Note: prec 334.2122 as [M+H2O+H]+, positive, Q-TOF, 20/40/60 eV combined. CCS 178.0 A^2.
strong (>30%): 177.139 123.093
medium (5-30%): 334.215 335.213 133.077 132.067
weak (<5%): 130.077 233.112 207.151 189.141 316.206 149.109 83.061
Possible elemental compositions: C15H29ClF3N (+0.9 ppm), C18H25N3O2 (-1.0 ppm), C16H30NO3P (-6.3 ppm); 18 CHNOPSFCl formulas within 10 ppm. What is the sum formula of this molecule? C18H25N3O2. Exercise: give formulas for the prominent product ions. 316.206 C18H26N3O2+; 189.141 C12H17N2+; 177.139 C11H17N2+; 133.077 C8H9N2+; 123.093 C7H11N2+. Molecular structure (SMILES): C(C#C)OCCC(=O)N1CC(C)(C)C1c1nccn1CC1CC1.
